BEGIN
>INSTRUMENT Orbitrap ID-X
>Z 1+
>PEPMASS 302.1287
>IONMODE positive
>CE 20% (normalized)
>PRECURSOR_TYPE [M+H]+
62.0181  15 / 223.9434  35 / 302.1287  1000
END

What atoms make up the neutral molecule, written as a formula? C19H15N3O
